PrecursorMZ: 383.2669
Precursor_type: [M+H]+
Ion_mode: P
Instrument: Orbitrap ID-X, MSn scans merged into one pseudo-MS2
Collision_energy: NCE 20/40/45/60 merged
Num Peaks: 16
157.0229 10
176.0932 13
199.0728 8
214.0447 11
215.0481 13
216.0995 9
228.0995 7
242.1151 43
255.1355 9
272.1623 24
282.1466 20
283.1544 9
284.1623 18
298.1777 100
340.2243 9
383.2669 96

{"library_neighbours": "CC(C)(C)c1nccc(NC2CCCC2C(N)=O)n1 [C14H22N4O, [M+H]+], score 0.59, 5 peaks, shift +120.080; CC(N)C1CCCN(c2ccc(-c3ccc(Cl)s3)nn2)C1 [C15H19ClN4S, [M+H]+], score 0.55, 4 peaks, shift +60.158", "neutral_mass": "382.2593", "candidate_formulas": "C20H30N8 (+0.7 ppm), C12H34N10O2S (+2.4 ppm), C21H38ClF3 (-4.7 ppm); 15 CHNOPSFCl formulas within 5 ppm", "formula": "C20H30N8", "fragments": "298.1777 C15H20N7+, 272.1623 C13H18N7+, 242.1151 C11H12N7+", "smiles": "CC(C)C1CN(c2nc(Nc3cc(C(C)(C)C)[nH]n3)c3cc[nH]c3n2)CCN1", "name": "spastazoline"}
